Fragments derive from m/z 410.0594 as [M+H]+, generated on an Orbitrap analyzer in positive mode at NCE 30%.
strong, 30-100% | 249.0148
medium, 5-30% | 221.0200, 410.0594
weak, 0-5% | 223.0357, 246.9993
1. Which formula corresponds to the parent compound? C18H14F3N3OS2
2. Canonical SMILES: O=C(CSc1ncnc2sc3c(c12)CCC3)Nc1cccc(C(F)(F)F)c1
